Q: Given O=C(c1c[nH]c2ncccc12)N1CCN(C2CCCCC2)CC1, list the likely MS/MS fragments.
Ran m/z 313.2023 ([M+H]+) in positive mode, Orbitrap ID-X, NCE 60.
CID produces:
> 30 %: 87.0914 [C4H11N2+]	145.0394 [C8H5N2O+]
5–30 %: 55.0541 [C4H7+]	83.0853 [C6H11+]	169.1698 [C10H21N2+]
≤ 5 %: 44.0494 [C2H6N+]	117.0446 [C7H5N2+]
